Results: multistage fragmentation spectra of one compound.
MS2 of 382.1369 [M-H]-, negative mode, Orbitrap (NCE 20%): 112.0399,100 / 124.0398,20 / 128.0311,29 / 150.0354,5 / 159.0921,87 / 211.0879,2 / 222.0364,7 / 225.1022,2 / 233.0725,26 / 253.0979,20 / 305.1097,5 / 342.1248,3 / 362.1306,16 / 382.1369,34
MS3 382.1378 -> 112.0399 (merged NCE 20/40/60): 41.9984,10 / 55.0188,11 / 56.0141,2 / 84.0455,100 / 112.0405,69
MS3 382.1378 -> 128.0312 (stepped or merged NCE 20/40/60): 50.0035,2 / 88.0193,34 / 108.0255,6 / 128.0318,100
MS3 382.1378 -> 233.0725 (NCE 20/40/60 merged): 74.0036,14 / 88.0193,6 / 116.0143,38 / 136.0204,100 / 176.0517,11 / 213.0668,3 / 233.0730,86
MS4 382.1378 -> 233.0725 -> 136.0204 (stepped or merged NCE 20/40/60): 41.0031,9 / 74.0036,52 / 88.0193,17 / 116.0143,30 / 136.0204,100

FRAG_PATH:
C21H18F2N3O2- -(C16H12F2N2)-> C5H6NO2-
C21H18F2N3O2- -(C15H14N2O2)-> C6H4F2N-
Q: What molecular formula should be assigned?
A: C21H19F2N3O2
Q: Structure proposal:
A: CN(Cc1cc2ccccc2[nH]1)C(=O)C1CC(=O)N(c2c(F)cccc2F)C1
